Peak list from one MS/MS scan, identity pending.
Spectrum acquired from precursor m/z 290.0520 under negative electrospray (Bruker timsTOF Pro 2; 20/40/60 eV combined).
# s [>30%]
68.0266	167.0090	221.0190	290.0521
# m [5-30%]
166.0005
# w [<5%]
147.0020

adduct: [M-H]-
neutral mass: 291.0590
precursor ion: C12H9FN5OS-
fragments: 221.0190 C10H6FN2OS-, 167.0090 C7H4FN2S-, 68.0266 C2H2N3-
formula: C12H10FN5OS
rdbe: 10
groups: amide, benzene ring, thiazole, aryl fluoride
smiles: c1cc(F)cc2sc(NC(=O)CCn3cncn3)nc12
name: N-(6-fluoro-1,3-benzothiazol-2-yl)-3-(1H-1,2,4-triazol-1-yl)propanamide
